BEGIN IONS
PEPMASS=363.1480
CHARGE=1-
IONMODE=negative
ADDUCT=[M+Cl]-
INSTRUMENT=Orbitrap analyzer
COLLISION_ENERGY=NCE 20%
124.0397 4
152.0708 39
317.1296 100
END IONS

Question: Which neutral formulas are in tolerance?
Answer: C19H24N2O3 (-0.3 ppm), C15H28F3O2P (+2.1 ppm), C12H24N8OS (-2.4 ppm), C13H25N6O2P (+2.9 ppm), C13H30Cl2N4O (-3.3 ppm); 17 CHNOPSFCl formulas within 5 ppm
Question: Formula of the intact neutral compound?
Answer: C19H24N2O3
Question: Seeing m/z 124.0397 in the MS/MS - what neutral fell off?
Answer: C13H18ClNO
